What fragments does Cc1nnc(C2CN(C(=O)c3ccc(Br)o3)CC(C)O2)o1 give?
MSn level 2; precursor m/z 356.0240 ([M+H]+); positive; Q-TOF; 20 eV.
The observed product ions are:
127.051 4 C5H7N2O2+
172.924 29 C5H2BrO2+
182.093 72 C8H12N3O2+
210.088 5 C9H12N3O3+
229.982 56 C8H9BrNO2+
271.992 21 C10H11BrNO3+
276.097 2 C13H14N3O4+
314.014 6 C11H13BrN3O3+
338.013 3 C13H13BrN3O3+
356.024 100 C13H15BrN3O4+
